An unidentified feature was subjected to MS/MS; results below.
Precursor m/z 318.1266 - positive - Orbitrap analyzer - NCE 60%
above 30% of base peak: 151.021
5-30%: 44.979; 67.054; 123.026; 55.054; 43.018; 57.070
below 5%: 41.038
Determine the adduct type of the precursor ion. [M+H]+. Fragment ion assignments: 151.021 C8H7OS+, 123.026 C7H7S+, 67.054 C5H7+, 57.070 C4H9+, 55.054 C4H7+, 44.979 CHS+, 43.018 C2H3O+, 41.038 C3H5+. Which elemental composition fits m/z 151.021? C8H7OS+. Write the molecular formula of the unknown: C16H19N3O2S. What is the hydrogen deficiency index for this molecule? 9. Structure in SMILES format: CSc1ccccc1C(=O)Nc1cnn(C2CCOCC2)c1.
